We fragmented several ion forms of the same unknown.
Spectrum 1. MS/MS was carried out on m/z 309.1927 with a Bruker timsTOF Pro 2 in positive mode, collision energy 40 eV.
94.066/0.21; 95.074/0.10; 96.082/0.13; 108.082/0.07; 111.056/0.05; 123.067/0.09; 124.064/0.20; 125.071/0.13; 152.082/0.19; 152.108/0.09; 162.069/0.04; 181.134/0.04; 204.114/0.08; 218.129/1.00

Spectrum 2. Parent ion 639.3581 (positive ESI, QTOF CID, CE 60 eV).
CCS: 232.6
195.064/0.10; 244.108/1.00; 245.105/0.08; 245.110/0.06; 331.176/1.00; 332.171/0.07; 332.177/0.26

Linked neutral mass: 308.1854 from 309.1927 as [M+H]+, 308.1844 from 639.3581 as [2M+Na]+
- What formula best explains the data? C15H24N4O3
- Can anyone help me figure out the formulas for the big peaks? from the [2M+Na]+ precursor, 244.108 C13H14N3O2+
- Molecular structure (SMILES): COc1nccc(CN2CCCC(O)(CC(=O)N(C)C)C2)n1
